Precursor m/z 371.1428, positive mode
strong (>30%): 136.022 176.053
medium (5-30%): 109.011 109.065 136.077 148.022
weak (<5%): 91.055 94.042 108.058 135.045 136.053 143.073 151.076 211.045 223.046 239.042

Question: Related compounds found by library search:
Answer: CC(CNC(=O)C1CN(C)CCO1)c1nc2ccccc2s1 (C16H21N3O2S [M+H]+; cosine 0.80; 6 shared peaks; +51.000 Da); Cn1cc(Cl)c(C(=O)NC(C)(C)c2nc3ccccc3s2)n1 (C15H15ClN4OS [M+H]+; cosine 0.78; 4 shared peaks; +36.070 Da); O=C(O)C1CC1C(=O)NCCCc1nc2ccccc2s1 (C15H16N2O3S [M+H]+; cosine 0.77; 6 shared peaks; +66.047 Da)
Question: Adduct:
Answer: [M+H]+
Question: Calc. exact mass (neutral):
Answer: 370.1351
Question: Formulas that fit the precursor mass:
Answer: C20H22N2O3S (+1.1 ppm), C12H18N8O6 (+1.6 ppm), C12H21ClF2N6O3 (+6.4 ppm), C14H22ClF3N4O2 (-7.6 ppm); 103 CHNOPSFCl formulas within 10 ppm
Question: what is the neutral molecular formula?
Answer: C20H22N2O3S
Question: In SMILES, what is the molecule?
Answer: COc1cccc(C(OC)C(=O)NC(C)(C)c2nc3ccccc3s2)c1
Question: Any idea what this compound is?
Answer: N-[2-(1,3-benzothiazol-2-yl)propan-2-yl]-2-methoxy-2-(3-methoxyphenyl)acetamide
Question: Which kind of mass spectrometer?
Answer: Bruker timsTOF Pro 2
Question: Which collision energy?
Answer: 60 eV
Question: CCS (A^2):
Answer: 189.2
